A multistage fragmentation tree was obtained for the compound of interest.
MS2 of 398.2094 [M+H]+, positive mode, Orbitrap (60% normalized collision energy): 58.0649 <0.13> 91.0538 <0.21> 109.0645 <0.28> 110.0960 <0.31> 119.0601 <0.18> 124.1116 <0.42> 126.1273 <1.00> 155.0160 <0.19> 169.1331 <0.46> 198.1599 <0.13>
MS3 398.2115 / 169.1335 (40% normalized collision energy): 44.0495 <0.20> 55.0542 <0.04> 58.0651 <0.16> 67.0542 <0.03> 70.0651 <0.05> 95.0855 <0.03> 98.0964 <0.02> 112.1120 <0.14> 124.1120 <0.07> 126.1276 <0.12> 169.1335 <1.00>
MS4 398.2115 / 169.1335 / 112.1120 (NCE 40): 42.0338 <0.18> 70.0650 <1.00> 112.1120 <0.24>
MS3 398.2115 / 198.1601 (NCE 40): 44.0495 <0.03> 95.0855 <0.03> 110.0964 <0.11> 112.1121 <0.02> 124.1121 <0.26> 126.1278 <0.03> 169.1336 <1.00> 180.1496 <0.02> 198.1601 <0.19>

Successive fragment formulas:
C19H32N3O4S+, minus C10H15NO3S gives C9H17N2O+, minus C2H3NO gives C7H14N+
C19H32N3O4S+, minus C9H12O3S gives C10H20N3O+
1. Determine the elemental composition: C19H31N3O4S
2. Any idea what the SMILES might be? Cc1ccc(S(=O)(=O)NC(C(=O)NCC2(C)CCN(C)CC2)C(C)O)cc1
